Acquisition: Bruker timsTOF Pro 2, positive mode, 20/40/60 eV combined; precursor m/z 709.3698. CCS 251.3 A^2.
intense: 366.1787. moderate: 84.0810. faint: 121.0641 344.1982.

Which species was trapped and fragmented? [2M+Na]+. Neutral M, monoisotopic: 343.1896. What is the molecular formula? C19H25N3O3. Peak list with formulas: 366.1787 C19H25N3NaO3+, 84.0810 C5H10N+. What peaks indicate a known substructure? 84.0810 = tetrahydropyridinium (piperidine type). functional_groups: amide; methoxy; benzene ring; piperidine. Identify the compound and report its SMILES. COc1ccc(CC(C)C(=O)N2CCCCC2c2noc(C)n2)cc1.
